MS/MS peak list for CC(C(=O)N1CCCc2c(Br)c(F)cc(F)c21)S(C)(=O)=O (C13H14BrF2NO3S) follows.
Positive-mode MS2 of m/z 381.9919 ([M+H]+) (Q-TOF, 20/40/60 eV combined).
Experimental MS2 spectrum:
│ MZ │ relative abundance │
│ 247.9892 │ 100 │
│ 219.9573 │ 44 │
│ 135.0115 │ 43 │
│ 381.9937 │ 22 │
│ 78.9850 │ 6 │
Ion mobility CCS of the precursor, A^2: 167.3
